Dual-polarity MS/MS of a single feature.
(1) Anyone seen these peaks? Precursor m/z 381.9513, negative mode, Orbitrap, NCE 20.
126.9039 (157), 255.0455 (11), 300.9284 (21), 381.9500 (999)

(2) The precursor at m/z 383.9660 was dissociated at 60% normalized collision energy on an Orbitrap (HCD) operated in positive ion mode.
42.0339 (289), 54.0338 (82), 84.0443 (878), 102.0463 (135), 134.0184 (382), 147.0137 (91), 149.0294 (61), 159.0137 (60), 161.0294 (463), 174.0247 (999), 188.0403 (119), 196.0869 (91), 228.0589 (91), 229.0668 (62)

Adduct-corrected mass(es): 382.9586 from 381.9513 as [M-H]-; 382.9587 from 383.9660 as [M+H]+.
Q: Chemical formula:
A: C13H10IN3OS
Q: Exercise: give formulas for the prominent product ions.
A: from the [M+H]+ precursor, 188.0403 C10H8N2S+, 174.0247 C9H6N2S+, 161.0294 C9H7NS+, 84.0443 C4H6NO+, 42.0339 C2H4N+
Q: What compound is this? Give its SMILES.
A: CC1=NN(c2nc(-c3ccc(I)cc3)cs2)C(=O)C1
